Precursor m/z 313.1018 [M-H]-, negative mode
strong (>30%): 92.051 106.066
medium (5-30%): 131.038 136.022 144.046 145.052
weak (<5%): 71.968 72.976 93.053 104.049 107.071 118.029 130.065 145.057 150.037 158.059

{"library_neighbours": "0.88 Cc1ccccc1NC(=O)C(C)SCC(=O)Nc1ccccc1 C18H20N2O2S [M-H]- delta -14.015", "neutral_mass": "314.1089", "candidate_formulas": "C17H18N2O2S (+0.6 ppm), C13H21ClF2O4 (-1.8 ppm), C10H21ClFN4O2P (+5.1 ppm), C8H17F2N6O3P (+7.3 ppm); 53 CHNOPSFCl formulas within 10 ppm", "formula": "C17H18N2O2S", "fragments": "136.022 C7H6NS-; 131.038 C8H5NO-; 106.066 C7H8N-; 104.049 C7H6N-; 92.051 C6H6N-; 72.976 C2HOS-; 71.968 C2OS-", "smiles": "Cc1ccc(NC(=O)CSCC(=O)Nc2ccccc2)cc1", "name": "N-(4-methylphenyl)-2-{[(phenylcarbamoyl)methyl]sulfanyl}acetamide", "instrument": "Bruker timsTOF Pro 2", "collision_energy": "60 eV", "ccs": "177.4"}
